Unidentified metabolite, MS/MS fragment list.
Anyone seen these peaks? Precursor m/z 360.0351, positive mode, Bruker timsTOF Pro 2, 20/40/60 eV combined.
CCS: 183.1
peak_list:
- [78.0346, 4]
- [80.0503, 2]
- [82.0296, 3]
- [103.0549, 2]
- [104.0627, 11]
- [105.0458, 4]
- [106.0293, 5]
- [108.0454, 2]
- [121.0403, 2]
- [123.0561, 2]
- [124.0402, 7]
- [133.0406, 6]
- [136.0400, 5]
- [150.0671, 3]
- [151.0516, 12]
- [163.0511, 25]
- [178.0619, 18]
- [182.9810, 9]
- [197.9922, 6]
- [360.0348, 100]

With [M+H]+ as the ion type, we get M = 360.0351 - 1.0073 = 359.0278.
Allowing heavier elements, C16H14BrN3O2 fits at +2.5 ppm (RDBE 11).
Assign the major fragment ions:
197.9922 C8H9BrN+, loss of C8H6N2O2
182.9810 C8H8Br+, loss of C8H7N3O2
178.0619 C8H8N3O2+, loss of C8H7Br
163.0511 C8H7N2O2+, loss of C8H8BrN
150.0671 C7H8N3O+, loss of C9H7BrO
133.0406 C7H5N2O+, loss of C9H10BrNO
105.0458 C6H5N2+, loss of C10H10BrNO2
104.0627 C8H8+, loss of C8H7BrN3O2
Fragmentation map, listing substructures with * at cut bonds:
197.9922 *NC(C)c1cccc(Br)c1
182.9810 *C(C)c1cccc(Br)c1
178.0619 *NC(=O)c1cnc2onc(C)c2c1
163.0511 *C(=O)c1cnc2onc(C)c2c1
Confirmed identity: N-[1-(3-bromophenyl)ethyl]-3-methyl-[1,2]oxazolo[5,4-b]pyridine-5-carboxamide, C16H14BrN3O2, Cc1noc2ncc(C(=O)NC(C)c3cccc(Br)c3)cc12
